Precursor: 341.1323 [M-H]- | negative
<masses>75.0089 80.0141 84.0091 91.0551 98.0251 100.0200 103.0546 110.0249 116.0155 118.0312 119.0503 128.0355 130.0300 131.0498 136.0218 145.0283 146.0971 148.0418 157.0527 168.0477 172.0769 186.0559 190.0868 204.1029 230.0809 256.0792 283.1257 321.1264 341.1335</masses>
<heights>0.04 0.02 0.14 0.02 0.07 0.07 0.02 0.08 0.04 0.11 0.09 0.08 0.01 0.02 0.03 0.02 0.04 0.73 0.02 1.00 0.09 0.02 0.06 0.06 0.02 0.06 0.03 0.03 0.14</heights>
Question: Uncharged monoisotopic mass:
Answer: 342.1391
Question: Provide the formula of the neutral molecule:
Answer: C16H20F2N2O4
Question: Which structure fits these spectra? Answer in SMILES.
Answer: CCN1C(=O)COC(C(=O)NCC(F)(F)CO)C1c1ccccc1
Question: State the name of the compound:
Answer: (2S,3R)-N-(2,2-difluoro-3-hydroxypropyl)-4-ethyl-5-oxo-3-phenylmorpholine-2-carboxamide
Question: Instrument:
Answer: Bruker timsTOF Pro 2
Question: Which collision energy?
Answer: 20/40/60 eV combined
Question: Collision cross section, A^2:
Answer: 175.4
